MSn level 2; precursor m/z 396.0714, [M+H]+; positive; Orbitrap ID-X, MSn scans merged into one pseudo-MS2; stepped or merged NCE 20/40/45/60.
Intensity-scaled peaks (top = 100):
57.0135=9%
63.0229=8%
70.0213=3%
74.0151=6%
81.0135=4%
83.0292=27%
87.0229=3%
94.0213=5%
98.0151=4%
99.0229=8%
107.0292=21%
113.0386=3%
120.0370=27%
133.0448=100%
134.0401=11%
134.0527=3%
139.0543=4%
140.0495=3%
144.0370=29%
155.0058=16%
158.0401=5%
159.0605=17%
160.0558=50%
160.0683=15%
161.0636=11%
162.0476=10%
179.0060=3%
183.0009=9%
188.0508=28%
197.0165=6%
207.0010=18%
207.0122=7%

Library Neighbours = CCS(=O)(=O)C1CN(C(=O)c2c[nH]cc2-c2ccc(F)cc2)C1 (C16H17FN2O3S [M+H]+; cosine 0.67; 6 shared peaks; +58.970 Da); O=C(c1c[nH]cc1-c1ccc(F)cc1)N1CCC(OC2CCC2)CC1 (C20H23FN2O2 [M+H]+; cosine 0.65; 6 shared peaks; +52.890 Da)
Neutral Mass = 395.0648
Candidate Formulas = C20H13NO8 (0.0 ppm), C17H13F3N3O3P (-1.4 ppm), C11H21ClF2N3O4PS (-1.5 ppm), C13H13N7O6S (-1.7 ppm), C18H13ClF3N3O2 (-1.8 ppm); 93 CHNOPSFCl formulas within 5 ppm
Formula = C18H13ClF3N3O2
Precursor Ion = C18H14ClF3N3O2+
Fragments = 207.0010 C11H5ClFO+, 188.0508 C11H7FNO+, 160.0558 C10H7FN+, 159.0605 C11H8F+, 107.0292 C7H4F+
Class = Pyrimidines and pyrimidine derivatives
Groups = ester, methoxy, benzene ring, pyridine, aryl fluoride, aryl chloride
Smiles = COC(=O)C1=C(C)NC(c2ncc(F)cc2F)=NC1c1ccc(F)cc1Cl
Name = Bay 41-4109 racemate
